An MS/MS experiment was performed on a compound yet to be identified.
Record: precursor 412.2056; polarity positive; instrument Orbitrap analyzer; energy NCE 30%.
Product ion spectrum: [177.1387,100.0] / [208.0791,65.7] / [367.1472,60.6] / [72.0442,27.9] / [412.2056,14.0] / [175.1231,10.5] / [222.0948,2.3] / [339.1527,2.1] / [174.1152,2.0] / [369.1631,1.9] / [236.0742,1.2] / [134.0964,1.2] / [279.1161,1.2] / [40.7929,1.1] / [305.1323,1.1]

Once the [M+H]+ adduct is accounted for, M = 412.2056 - 1.0073 = 411.1983 Da.
Taking C23H29N3O2S from the 46 candidates at 5 ppm (+0.7 ppm error, RDBE 11).
Fragment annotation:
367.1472 C21H23N2O2S+, loss of dimethylamine or ethylamine (C2H7N)
208.0791 C11H14NOS+, loss of C12H16N2O
177.1387 C11H17N2+, loss of C12H13NO2S
175.1231 C11H15N2+, loss of C12H15NO2S
72.0442 C3H6NO+, loss of C20H24N2OS
Substructures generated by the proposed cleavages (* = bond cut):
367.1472 *C(=O)c1cc2c(s1)CCC(C(=O)N1CCN(c3cccc(C)c3)CC1)C2
208.0791 *C1CCc2sc(C(=O)N(C)C)cc2C1
177.1387 *N1CCN(c2cccc(C)c2)CC1
175.1231 *N1CCN(c2cccc(C)c2)CC1
Hit: N,N-DIMETHYL-5-[4-(3-METHYLPHENYL)PIPERAZINE-1-CARBONYL]-4,5,6,7-TETRAHYDRO-1-BENZOTHIOPHENE-2-CARBOXAMIDE, C23H29N3O2S, Cc1cccc(N2CCN(C(=O)C3CCc4sc(C(=O)N(C)C)cc4C3)CC2)c1
